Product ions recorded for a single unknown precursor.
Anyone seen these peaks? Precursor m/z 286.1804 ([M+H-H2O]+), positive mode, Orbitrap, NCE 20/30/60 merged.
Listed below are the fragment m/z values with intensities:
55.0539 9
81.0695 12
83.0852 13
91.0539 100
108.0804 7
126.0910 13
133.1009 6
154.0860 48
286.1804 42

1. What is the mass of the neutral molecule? 303.1834
2. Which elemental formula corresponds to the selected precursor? C18H24NO2+
3. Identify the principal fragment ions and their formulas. 154.0860 C8H12NO2+; 133.1009 C10H13+; 126.0910 C7H12NO+; 108.0804 C7H10N+; 91.0539 C7H7+; 83.0852 C6H11+; 81.0695 C6H9+; 55.0539 C4H7+
4. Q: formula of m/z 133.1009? C10H13+
5. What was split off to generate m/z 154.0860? C10H12
6. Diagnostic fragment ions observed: 91.0539 = benzyl/tropylium
7. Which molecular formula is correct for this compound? C18H25NO3
8. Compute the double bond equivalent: 7
9. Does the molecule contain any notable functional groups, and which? carboxylic acid; amide; benzene ring
10. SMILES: CC(CCc1ccccc1)NC(=O)C1CCCCC1C(=O)O
